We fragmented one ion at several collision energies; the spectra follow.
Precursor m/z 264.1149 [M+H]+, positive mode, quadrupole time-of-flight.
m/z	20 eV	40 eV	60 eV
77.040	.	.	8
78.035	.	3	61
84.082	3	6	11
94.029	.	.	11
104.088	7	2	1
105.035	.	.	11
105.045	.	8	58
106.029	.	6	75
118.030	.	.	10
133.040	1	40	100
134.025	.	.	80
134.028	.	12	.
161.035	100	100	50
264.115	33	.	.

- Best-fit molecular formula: C13H14FN3O2
- Canonical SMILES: CC1(F)CCN(C(=O)c2cc(-c3ccoc3)n[nH]2)C1
